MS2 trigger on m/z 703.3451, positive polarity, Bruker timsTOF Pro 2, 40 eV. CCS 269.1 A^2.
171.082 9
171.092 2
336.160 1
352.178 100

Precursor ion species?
[2M+H]+
Which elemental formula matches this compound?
C19H21N5O2
What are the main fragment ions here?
352.178 C19H22N5O2+, 171.082 C12H11O+
What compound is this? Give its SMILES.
Cc1nnc2n1CC(C(N)=O)N(C(=O)c1ccc(C3=CCCC3)cc1)C2
